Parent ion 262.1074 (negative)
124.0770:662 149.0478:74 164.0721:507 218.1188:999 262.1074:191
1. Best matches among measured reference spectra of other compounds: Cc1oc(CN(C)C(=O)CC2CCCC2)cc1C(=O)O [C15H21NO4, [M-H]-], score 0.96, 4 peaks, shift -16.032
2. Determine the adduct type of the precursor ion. [M-H]-
3. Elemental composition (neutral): C14H17NO4
4. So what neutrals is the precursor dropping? CO2 (carbon dioxide) to 218.1188
5. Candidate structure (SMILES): C1=CCC(C(=O)N(C)Cc2cc(C(=O)O)c(C)o2)C1
6. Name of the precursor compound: 5-{[1-(cyclopent-3-en-1-yl)-N-methylformamido]methyl}-2-methylfuran-3-carboxylic acid
7. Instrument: Bruker timsTOF Pro 2
8. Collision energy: 20 eV
9. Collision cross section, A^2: 182.4
